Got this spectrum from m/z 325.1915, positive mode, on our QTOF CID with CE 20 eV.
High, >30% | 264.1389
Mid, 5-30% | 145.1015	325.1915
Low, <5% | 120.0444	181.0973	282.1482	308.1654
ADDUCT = [M+H]+
CANDIDATE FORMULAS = C20H24N2O2 (+1.4 ppm), C15H27F3N2S (-1.5 ppm), C13H29N2O5P (+8.7 ppm); 27 CHNOPSFCl formulas within 10 ppm
FORMULA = C20H24N2O2
PRECURSOR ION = C20H25N2O2+
FRAGMENTS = 264.1389 C18H18NO+, 145.1015 C11H13+
SMILES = Cc1cccc(C2CC(Nc3cccc(C(=O)NCCO)c3)C2)c1
